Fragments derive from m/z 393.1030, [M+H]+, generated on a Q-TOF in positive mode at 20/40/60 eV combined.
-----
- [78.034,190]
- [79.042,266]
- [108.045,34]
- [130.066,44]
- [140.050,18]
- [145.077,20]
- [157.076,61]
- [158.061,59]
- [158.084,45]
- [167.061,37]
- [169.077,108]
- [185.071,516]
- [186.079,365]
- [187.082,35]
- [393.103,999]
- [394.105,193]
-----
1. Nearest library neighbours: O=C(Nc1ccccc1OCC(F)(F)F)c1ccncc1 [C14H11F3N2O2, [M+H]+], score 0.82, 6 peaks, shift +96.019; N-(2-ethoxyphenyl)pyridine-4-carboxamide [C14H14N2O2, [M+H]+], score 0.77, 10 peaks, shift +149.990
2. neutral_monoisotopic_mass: 392.0943
3. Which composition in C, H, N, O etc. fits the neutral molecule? C20H16N4O3S
4. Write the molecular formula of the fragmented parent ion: C20H17N4O3S+
5. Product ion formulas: 186.079 C11H10N2O+; 185.071 C11H9N2O+; 79.042 C5H5N+
6. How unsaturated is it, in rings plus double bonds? 15
7. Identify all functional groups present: aniline nitrogen; sulfonamide; benzene ring; pyridine; pyrazole
8. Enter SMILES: O=S(=O)(Nc1ccc(Oc2ccccn2)cc1)c1cnn(-c2ccccc2)c1
9. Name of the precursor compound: 1-phenyl-N-[4-(pyridin-2-yloxy)phenyl]-1H-pyrazole-4-sulfonamide
